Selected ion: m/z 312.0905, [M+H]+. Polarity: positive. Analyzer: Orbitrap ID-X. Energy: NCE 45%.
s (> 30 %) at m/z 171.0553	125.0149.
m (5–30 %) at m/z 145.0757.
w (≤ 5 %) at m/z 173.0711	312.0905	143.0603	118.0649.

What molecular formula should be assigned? C17H14ClN3O. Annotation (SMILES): O=C(NCc1cccc(Cl)c1)c1cccn1-c1cccnc1. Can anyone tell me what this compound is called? N-[(3-CHLOROPHENYL)METHYL]-1-(PYRIDIN-3-YL)-1H-PYRROLE-2-CARBOXAMIDE.
